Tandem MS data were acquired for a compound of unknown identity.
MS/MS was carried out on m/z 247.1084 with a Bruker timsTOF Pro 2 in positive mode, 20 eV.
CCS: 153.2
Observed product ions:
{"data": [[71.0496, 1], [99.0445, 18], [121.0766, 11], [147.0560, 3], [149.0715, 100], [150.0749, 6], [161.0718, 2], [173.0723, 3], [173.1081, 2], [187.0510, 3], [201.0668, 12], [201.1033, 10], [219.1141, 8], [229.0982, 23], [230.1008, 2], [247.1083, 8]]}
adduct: [M+H]+
neutral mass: 246.1004
precursor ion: C13H15N2O3+
fragments: 229.0982 C13H13N2O2+; 201.0668 C11H9N2O2+; 149.0715 C8H9N2O+; 121.0766 C7H9N2+; 99.0445 C5H7O2+
neutral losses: H2O (water) to 229.0982
formula: C13H14N2O3
rdbe: 8
groups: amide, lactam, benzene ring
smiles: c1cccc2c1NC(=O)CN2C(=O)C1CCOC1
